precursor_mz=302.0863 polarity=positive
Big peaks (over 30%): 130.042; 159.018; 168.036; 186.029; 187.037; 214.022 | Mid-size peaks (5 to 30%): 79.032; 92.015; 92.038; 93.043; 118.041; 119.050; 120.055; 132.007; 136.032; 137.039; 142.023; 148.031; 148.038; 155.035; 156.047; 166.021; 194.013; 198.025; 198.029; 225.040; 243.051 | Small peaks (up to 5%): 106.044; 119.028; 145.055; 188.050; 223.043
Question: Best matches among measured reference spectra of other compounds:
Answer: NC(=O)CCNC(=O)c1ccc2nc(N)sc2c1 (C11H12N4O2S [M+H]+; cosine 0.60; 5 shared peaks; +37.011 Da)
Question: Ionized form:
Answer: [M+H]+
Question: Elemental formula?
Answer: C11H10F3N5O2
Question: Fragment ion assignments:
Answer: 243.051 C9H6F3N4O+, 214.022 C8H3F3N3O+, 186.029 C9H4N3O2+, 168.036 C7H4F2N3+, 166.021 C7H2F2N3+, 155.035 C8H3N4+, 148.031 C7H3FN3+, 120.055 C6H6N3+
Question: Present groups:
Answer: amide; imidazole; trifluoromethyl
Question: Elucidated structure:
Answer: CNC(=O)CNC(=O)c1nc(C(F)(F)F)n2ccncc12
Question: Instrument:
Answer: Bruker timsTOF Pro 2
Question: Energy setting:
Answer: 60 eV
Question: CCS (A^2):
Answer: 168.1
